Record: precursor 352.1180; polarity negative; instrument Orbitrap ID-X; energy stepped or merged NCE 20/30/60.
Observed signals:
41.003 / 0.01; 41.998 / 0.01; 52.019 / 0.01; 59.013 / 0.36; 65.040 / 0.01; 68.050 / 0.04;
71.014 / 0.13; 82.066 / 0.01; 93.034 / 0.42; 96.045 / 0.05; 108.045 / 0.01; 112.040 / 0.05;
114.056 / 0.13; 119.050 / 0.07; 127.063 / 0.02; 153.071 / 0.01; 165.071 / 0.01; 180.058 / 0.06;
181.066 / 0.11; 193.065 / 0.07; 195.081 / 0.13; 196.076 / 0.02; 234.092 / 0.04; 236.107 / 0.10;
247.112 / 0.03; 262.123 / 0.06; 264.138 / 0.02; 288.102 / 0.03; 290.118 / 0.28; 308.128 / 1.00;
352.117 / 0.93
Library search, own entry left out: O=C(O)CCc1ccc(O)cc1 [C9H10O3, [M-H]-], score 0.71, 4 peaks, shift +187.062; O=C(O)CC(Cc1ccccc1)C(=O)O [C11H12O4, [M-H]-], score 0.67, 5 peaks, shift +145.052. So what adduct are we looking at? [M-H]-. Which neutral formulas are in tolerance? C13H22ClF2N5S (+0.1 ppm), C10H17F2N7O5 (-1.8 ppm), C20H19NO5 (-3.0 ppm); 39 CHNOPSFCl formulas within 5 ppm. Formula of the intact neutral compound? C20H19NO5. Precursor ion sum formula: C20H18NO5-. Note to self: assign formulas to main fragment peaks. 308.128 C19H18NO3-, 93.034 C6H5O-, 59.013 C2H3O2-. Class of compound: 1-benzopyrans. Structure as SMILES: NC(CC1c2ccccc2Oc2ccccc21)(C(=O)O)C1CC1C(=O)O.
